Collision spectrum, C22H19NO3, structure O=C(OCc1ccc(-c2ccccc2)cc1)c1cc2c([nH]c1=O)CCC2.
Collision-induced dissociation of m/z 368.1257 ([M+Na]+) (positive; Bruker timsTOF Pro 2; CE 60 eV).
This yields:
intense at m/z 167.086 [C13H11+], 165.071 [C13H9+], 152.062 [C12H8+].
moderate at m/z 166.076.
faint at m/z 168.095 [C13H12+], 141.069.
Collision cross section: 199.0
